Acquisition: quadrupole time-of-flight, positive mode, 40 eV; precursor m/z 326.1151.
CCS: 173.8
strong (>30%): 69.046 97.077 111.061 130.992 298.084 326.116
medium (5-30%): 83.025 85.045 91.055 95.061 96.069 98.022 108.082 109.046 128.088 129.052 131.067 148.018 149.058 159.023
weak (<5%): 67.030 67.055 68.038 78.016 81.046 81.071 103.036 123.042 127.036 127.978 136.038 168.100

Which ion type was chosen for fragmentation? [M+H]+. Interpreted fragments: 298.084 C10H15F3N3O2S+; 130.992 C3H3N2O2S+; 97.077 C5H9N2+. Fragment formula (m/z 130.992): C3H3N2O2S+. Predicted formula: C12H18F3N3O2S. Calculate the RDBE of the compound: 4. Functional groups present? sulfonamide, pyrazole, trifluoromethyl. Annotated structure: O=S(=O)(NC(C1CCCC1)C(F)(F)F)c1cnn(CC)c1.
